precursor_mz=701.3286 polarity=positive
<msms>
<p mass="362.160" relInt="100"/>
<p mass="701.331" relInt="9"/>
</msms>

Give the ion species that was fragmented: [2M+Na]+. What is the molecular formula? C18H21N5O2. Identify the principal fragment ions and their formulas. 362.160 C18H21N5NaO2+. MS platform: Bruker timsTOF Pro 2. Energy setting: 20 eV. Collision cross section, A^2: 284.4.
